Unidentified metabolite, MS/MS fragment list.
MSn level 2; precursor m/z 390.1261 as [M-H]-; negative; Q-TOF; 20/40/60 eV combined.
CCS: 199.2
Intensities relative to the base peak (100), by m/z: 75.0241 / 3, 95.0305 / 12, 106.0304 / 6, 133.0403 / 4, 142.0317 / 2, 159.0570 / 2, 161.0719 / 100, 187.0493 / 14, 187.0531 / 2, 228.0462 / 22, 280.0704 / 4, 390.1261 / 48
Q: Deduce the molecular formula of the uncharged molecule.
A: C22H18FN3O3
Q: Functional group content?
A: amide, lactam, benzene ring, pyridine, aryl fluoride
Q: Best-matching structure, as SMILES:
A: n1cccc(C(=O)Nc2ccc3c(c2)CCC(=O)N3)c1OCc1ccccc1F
Q: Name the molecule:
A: 2-[(2-fluorophenyl)methoxy]-N-(2-oxo-1,2,3,4-tetrahydroquinolin-6-yl)pyridine-3-carboxamide
